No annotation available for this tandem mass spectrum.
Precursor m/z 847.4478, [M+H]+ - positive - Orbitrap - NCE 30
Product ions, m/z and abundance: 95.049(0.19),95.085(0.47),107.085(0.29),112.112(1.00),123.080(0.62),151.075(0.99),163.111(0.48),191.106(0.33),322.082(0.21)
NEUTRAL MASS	846.4415
PRECURSOR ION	C46H63N4O11+
FORMULA	C46H62N4O11
GROUPS	ester, lactam, ketone, phenol, alcohol, methoxy, tertiary amine
NAME	Rifabutin
SMILES	C1CC2(CCN1CC(C)C)N=C1C(=C3NC(=O)C(C)=CC=CC(C)C(O)C(C)C(O)C(C)C(OC(C)=O)C(C)C(OC)C=COC4(C)Oc5c(C)c(O)c(c1c5C4=O)C3=O)N2
